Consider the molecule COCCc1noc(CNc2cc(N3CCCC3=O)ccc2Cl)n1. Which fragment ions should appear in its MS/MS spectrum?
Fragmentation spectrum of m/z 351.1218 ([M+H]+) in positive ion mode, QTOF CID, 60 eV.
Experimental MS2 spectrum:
Large, > 30 %:
140.0269 [C7H7ClN+], 223.0644 [C11H12ClN2O+], 133.0771, 159.0926, 187.0877
Medium, 5–30 %:
167.0399 [C8H8ClN2+], 132.0714, 195.0447, 146.0841 [C9H10N2+], 155.0376 [C7H8ClN2+], 145.0767 [C9H9N2+], 153.0224 [C7H6ClN2+], 160.0764 [C10H10NO+], 104.0502 [C7H6N+], 179.0381 [C9H8ClN2+], 154.0295 [C10H4NO+]
CCS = 173.5
